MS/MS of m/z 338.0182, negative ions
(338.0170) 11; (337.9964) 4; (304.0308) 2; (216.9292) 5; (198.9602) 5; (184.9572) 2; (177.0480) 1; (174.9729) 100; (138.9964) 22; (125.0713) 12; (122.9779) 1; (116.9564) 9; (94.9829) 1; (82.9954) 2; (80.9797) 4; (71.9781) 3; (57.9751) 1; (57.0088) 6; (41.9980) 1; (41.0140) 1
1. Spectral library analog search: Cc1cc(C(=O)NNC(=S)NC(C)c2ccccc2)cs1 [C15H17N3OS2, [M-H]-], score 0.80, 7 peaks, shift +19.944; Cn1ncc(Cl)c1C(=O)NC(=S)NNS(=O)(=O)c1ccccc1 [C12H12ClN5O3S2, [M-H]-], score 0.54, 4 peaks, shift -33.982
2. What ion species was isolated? [M-H]-
3. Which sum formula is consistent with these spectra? C14H14ClN3OS2
4. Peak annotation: 216.9292 C6H2ClN2OS2-, 174.9729 C5H4ClN2OS-, 116.9564 C4H2ClS-, 80.9797 C4HS-, 57.0088 CHN2O-
5. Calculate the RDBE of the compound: 9
6. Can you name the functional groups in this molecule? amide; benzene ring; thiophene; aryl chloride
7. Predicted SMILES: N(NC(=O)c1ccc(Cl)s1)C(=S)NC(C)c1ccccc1
8. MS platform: Orbitrap ID-X
9. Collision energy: stepped or merged NCE 20/30/60
